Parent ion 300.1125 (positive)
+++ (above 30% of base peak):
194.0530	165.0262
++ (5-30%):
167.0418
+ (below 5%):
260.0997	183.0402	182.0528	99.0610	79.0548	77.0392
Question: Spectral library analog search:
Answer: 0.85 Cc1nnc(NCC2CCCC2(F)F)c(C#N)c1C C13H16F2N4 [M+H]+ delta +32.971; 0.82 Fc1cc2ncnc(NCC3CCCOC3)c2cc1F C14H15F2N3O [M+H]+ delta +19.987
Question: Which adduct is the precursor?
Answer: [M+H]+
Question: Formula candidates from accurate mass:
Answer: C11H17N5O3S (0.0 ppm), C14H13F4N3 (+2.2 ppm), C11H14FN5O4 (+7.5 ppm); 35 CHNOPSFCl formulas within 10 ppm
Question: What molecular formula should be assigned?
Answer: C14H13F4N3
Question: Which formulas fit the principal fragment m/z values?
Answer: 194.0530 C9H6F2N3+, 167.0418 C8H5F2N2+, 165.0262 C8H3F2N2+
Question: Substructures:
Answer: benzene ring, aryl fluoride
Question: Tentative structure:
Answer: Fc1cc2ncc(NCC3CCCC3(F)F)nc2cc1F
Question: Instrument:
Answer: Bruker timsTOF Pro 2
Question: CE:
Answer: 40 eV
Question: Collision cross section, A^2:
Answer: 161.2
